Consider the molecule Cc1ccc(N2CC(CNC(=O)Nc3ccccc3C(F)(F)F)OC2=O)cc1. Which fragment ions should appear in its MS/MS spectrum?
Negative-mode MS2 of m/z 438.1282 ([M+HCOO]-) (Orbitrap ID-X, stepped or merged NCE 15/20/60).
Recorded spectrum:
41.998:12[CNO-] 106.066:19[C7H8N-] 120.025:3 140.031:5 160.037:100 185.032:36 187.087:35 348.132:71[C18H17F3N3O-] 392.122:39[C19H17F3N3O3-]
